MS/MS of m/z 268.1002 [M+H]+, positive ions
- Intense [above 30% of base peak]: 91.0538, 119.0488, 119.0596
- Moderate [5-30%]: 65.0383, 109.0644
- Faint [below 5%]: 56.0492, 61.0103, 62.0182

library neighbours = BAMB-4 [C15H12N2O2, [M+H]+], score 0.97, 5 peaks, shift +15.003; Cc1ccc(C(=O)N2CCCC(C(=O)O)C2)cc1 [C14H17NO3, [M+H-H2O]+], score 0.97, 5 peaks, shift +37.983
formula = C13H17NO3S
name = methyl-N-(4-methylbenzoyl)homocysteine
smiles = CSCCC(NC(=O)c1ccc(C)cc1)C(=O)O
instrument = Orbitrap ID-X
collision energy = 60% (normalized)
